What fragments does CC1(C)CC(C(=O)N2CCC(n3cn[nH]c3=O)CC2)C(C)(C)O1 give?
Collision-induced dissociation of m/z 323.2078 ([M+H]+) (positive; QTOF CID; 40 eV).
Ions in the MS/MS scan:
(67.054 24) [C5H7+]
(81.070 38) [C6H9+]
(84.081 86) [C5H10N+]
(86.035 215) [C2H4N3O+]
(95.087 22) [C7H11+]
(97.065 35) [C6H9O+]
(109.101 368) [C8H13+]
(110.061 86) [C6H8NO+]
(124.051 152) [C5H6N3O+]
(152.082 133) [C7H10N3O+]
(169.109 149) [C7H13N4O+]
(195.088 999) [C8H11N4O2+]
